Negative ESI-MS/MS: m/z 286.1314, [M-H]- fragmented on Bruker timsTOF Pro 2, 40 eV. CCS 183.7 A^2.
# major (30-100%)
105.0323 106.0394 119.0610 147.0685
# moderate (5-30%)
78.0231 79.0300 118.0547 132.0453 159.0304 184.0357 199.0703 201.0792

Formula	C14H17N5O2
Groups	amide, lactam, pyridine, pyrazole
Smiles	Cc1n[nH]c2ncc(NC(=O)C3CCN(C)C(=O)C3)cc12
